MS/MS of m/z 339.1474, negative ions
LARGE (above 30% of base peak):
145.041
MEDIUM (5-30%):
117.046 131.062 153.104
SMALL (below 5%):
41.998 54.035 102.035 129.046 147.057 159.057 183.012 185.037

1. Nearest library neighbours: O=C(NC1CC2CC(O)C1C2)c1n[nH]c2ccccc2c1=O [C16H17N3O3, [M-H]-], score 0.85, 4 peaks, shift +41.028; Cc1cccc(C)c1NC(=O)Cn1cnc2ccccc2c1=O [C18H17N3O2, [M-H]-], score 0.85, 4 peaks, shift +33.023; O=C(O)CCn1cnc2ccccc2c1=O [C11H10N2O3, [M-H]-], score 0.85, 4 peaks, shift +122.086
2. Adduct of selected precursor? [M-H]-
3. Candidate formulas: C10H22ClFN8O2 (+2.5 ppm), C18H20N4O3 (+3.3 ppm), C13H26FN2O5P (-4.9 ppm); 24 CHNOPSFCl formulas within 5 ppm
4. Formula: C18H20N4O3
5. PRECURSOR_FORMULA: C18H19N4O3-
6. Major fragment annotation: 153.104 C8H13N2O-; 147.057 C8H7N2O-; 145.041 C8H5N2O-; 131.062 C8H7N2-; 117.046 C7H5N2-
7. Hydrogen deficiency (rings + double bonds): 11
8. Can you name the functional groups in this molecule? amide; benzene ring; pyrrolidine
9. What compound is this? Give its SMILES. O=C(NC1CC1)C1CCCN1C(=O)Cn1c(=O)cnc2ccccc21
10. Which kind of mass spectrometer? Orbitrap ID-X
11. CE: NCE 60%
